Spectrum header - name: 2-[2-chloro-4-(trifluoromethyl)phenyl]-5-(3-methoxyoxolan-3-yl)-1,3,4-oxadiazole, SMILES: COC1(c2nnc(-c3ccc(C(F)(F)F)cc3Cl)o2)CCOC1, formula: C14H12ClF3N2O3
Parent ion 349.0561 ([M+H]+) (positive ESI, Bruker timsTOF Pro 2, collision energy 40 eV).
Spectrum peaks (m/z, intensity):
HIGH [over 30%]: m/z 246.9880 [C9H3ClF3N2O+], 218.9936 [C8H3ClF3N2+], 101.0599 [C5H9O2+]
MID [5 to 30%]: m/z 220.9960, 178.9875 [C7H3ClF3+], 71.0494 [C4H7O+], 246.0291, 206.9832, 205.9986, 289.0353 [C12H9ClF3N2O+], 69.0336 [C4H5O+], 166.9872
LOW [up to 5%]: m/z 204.9908, 223.0056, 261.0402 [C11H9ClF3N2+], 97.0291, 251.0001, 73.0284 [C3H5O2+]
